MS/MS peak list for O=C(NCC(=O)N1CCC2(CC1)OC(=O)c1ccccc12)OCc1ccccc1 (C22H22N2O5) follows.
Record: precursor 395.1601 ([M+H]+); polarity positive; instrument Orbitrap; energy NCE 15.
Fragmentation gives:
strong (>30%): 91.054 351.169
medium (5-30%): 120.081 204.102
weak (<5%): 202.086
